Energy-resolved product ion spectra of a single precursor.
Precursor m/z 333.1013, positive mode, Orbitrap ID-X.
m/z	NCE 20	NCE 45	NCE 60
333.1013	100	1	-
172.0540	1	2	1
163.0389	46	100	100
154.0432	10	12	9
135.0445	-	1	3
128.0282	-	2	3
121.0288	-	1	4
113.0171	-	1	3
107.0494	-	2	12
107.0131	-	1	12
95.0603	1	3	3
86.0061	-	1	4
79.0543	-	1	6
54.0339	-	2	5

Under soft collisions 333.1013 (C15H17N4O3S+) leads; under hard collisions 163.0389 (C9H7O3+) leads.
adduct: [M+H]+
formula: C15H16N4O3S
smiles: Cc1nnc(N2CC(NC(=O)c3cccc4c3OCCO4)C2)s1
